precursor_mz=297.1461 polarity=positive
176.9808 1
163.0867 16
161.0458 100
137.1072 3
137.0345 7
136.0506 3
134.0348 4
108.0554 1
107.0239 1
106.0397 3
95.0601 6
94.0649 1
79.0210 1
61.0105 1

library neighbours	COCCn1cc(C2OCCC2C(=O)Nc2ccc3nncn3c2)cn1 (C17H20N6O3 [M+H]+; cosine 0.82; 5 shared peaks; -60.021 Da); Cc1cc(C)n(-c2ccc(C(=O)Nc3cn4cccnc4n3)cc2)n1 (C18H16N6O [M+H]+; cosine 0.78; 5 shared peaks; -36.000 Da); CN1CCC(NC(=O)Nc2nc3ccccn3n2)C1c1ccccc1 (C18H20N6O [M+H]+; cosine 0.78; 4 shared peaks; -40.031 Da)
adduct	[M+H]+
formula	C15H16N6O
smiles	Cn1nc2c(c1C(=O)Nc1ccc3ncnn3c1)CCCC2
instrument	Orbitrap ID-X
collision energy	NCE 60
